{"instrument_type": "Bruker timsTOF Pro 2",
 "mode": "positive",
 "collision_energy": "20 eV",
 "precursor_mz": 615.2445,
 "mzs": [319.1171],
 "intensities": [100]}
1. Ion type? [2M+Na]+
2. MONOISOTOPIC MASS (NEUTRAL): 296.1273
3. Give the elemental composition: C16H16N4O2
